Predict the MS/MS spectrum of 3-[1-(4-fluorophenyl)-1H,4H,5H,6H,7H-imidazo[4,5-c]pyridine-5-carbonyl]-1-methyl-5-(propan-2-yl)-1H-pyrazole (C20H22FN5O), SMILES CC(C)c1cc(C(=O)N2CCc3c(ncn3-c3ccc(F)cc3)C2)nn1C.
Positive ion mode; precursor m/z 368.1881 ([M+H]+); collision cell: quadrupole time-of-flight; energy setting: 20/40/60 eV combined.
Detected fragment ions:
strong (>30%): 151.087 [C8H11N2O+] 201.083 [C12H10FN2+] 368.189 [C20H23FN5O+]
medium (5-30%): 136.064 174.072 [C11H9FN+] 189.083 [C11H10FN2+] 200.075 [C12H9FN2+]
weak (<5%): 108.069
Ion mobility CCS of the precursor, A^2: 197.7
